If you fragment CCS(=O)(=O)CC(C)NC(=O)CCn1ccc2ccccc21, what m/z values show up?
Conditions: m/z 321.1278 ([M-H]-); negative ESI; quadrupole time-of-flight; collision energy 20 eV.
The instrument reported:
mz,intensity,formula
63.9632,56,O2S-
78.9863,129,CH3O2S-
93.0020,999,C2H5O2S-
107.0177,289,C3H7O2S-
116.0501,75,C8H6N-
187.0881,178,C11H11N2O-
213.1029,61,C13H13N2O-
293.0974,70,C14H17N2O3S-
321.1285,299,C16H21N2O3S-
CCS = 178.8
